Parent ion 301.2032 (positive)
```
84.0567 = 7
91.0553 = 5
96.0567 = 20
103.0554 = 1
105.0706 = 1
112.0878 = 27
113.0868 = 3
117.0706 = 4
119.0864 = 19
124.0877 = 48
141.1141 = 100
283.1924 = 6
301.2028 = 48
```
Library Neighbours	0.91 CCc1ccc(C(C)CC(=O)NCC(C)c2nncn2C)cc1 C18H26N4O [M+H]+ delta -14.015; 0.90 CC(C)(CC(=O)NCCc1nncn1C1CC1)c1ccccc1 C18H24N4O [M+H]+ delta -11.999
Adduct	[M+H]+
Neutral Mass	300.1950
Candidate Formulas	C9H26ClFN8 (+2.1 ppm), C15H29N2O2P (-2.5 ppm), C17H24N4O (+3.0 ppm), C16H28O5 (+7.5 ppm); 11 CHNOPSFCl formulas within 10 ppm
Formula	C17H24N4O
Neutral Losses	H2O (water) to 283.1924
Smiles	CCn1cnnc1CCNC(=O)CC(C)c1ccccc1C
Instrument	Bruker timsTOF Pro 2
Collision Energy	stepped 20/40/60 eV
Ccs	166.7
